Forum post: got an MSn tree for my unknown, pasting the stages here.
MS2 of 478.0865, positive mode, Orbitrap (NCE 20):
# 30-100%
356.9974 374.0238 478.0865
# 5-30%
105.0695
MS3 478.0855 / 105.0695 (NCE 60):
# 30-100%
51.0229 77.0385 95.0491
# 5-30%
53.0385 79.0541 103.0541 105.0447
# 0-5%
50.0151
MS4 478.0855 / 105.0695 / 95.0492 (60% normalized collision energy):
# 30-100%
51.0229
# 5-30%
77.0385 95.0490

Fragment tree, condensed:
C21H22Cl2N5O2S+, minus C13H13Cl2N5O2S gives C8H9+
adduct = [M+H]+
formula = C21H21Cl2N5O2S
smiles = CC(NC(=O)CSc1nnc(CC(=O)Nc2ccc(Cl)c(Cl)c2)n1C)c1ccccc1
